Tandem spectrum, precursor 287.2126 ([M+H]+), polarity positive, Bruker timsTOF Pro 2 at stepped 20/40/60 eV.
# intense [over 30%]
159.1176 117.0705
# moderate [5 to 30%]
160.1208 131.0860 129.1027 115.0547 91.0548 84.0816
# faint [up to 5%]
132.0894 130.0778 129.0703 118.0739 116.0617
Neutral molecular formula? C18H26N2O. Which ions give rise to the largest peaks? 159.1176 C12H15+; 131.0860 C10H11+; 130.0778 C10H10+; 129.1027 C6H13N2O+; 117.0705 C9H9+; 115.0547 C9H7+; 91.0548 C7H7+; 84.0816 C5H10N+. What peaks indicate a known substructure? 91.0548 = benzyl/tropylium. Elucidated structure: CC(NC1CCCCNC1=O)c1ccc2c(c1)CCCC2.
